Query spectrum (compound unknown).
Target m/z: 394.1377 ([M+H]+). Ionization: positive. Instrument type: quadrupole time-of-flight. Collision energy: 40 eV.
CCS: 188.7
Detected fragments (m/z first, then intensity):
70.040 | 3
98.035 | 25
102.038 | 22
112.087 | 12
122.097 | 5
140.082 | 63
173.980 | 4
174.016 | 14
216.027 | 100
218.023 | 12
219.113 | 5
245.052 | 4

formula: C17H23N5O2S2
smiles: Cc1cccc(C)c1NC(=O)CNC(=O)CSc1nnc(NC(C)C)s1
